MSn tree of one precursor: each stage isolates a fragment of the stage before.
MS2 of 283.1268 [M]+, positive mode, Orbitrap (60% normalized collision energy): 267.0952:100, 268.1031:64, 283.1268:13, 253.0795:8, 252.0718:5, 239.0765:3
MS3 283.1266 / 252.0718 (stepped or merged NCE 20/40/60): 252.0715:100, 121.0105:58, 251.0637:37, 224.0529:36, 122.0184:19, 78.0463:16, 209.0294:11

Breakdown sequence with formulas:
C17H19N2S+, minus C2H7 gives C15H12N2S+
FORMULA: C17H19N2S+
NAME: 4-(3,6-dimethyl-2,3-dihydro-1,3-benzothiazol-2-ylidene)-N,N-dimethylcyclohexa-2,5-dien-1-iminium
SMILES: Cc1ccc2c(c1)sc(-c1ccc(N(C)C)cc1)[n+]2C
